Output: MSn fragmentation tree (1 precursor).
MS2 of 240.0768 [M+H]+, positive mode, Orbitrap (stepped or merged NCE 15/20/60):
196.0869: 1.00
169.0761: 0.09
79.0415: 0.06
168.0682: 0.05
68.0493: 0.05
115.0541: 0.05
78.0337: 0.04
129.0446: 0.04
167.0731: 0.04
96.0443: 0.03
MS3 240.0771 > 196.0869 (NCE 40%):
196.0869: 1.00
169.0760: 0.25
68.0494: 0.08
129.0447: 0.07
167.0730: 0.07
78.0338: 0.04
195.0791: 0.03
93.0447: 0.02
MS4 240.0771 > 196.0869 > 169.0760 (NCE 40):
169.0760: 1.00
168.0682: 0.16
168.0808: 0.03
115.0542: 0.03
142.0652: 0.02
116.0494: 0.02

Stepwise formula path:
C13H10N3O2+ -(CO2)-> C12H10N3+ -(CHN)-> C11H9N2+
What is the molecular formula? C13H9N3O2. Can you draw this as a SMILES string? O=C(O)c1ncccc1-n1ncc2ccccc21.
